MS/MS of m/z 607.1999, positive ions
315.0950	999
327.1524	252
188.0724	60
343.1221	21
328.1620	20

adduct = [2M+Na]+
neutral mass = 292.1046
formula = C15H17FN2OS
precursor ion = C30H34F2N4NaO2S2+
groups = amide; benzene ring; thiazole; aryl fluoride
smiles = O=C(Cc1ccc(F)cc1)NC(C)(C)c1ncc(C)s1
name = 2-(4-fluorophenyl)-N-[2-(5-methyl-1,3-thiazol-2-yl)propan-2-yl]acetamide
instrument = Bruker timsTOF Pro 2
collision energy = 20/40/60 eV combined
ccs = 240.8
